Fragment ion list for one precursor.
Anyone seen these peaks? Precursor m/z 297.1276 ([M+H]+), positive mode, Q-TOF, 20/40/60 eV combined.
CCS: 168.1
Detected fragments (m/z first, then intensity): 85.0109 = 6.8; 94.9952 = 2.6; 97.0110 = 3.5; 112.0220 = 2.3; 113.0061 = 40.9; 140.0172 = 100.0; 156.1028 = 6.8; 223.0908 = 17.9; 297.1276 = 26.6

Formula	C14H20N2O3S
Smiles	COC(=O)CC1CCCCN1Cc1cc(C(N)=O)cs1
